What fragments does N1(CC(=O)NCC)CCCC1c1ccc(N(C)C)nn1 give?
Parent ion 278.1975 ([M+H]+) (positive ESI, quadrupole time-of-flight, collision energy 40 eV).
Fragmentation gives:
moderate (5–30 %): [124.0873 [C6H10N3+]	155.1186 [C8H15N2O+]	174.1033 [C10H12N3+]	177.1167	205.1454 [C11H17N4+]]
major (> 30 %): [82.0657 [C5H8N+]	164.1188 [C9H14N3+]	176.1188 [C10H14N3+]]
CCS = 167.3
